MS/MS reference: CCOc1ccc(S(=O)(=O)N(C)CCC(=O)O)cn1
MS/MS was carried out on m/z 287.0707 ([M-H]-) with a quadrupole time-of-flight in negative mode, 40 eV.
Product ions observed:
92.014 0.07 [C5H2NO-]
93.022 0.26 [C5H3NO-]
109.018 0.13
121.041 0.50
122.050 0.62
156.984 0.51 [C5H3NO3S-]
187.019 0.65 [C6H7N2O3S-]
215.050 1.00
CCS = 166.8
